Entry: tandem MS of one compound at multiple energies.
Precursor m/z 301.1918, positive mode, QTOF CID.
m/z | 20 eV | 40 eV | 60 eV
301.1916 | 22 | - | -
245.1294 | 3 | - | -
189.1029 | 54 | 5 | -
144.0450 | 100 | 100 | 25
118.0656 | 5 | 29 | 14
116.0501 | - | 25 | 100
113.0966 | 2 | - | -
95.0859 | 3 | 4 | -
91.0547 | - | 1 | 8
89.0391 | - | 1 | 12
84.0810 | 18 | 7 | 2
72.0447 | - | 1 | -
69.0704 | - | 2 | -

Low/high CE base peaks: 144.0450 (C9H6NO+) / 116.0501 (C8H6N+).
1. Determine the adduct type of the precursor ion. [M+H]+
2. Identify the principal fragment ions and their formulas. 189.1029 C11H13N2O+, 144.0450 C9H6NO+, 118.0656 C8H8N+, 116.0501 C8H6N+, 84.0810 C5H10N+
3. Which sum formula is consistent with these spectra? C18H24N2O2
4. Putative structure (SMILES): CCN(C(=O)c1ccc2[nH]ccc2c1)C1CCOC(C)(C)C1
